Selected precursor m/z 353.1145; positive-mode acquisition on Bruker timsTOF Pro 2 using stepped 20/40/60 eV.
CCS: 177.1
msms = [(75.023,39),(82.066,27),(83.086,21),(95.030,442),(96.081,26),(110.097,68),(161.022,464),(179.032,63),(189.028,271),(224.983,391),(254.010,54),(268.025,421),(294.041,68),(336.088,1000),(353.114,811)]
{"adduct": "[M+H]+", "formula": "C14H19F3N2O3S", "smiles": "CC(N)C1CCCN(S(=O)(=O)c2cccc(OC(F)(F)F)c2)C1"}
